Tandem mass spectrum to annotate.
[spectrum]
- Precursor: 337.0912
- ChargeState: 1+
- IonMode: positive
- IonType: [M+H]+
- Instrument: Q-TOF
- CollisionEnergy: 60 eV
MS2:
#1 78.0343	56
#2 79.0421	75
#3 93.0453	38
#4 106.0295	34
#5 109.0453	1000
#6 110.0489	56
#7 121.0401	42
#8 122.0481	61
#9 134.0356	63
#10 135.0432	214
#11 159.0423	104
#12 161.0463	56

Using [M+H]+, the arithmetic 337.0912 - 1.0073 gives 336.0839 Da for M.
Elemental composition C15H11F3N4O2 (+1.5 ppm, RDBE 11), picked from 100 formulas within 10 ppm.
Identify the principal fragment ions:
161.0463 C7H5N4O+, loss of C8H7F3O
159.0423 C8H6F3+, loss of C7H6N4O2
ID: O=C(NC(c1ccccc1)C(F)(F)F)c1ccc2n[nH]c(=O)n2c1  FORMULA: C15H11F3N4O2
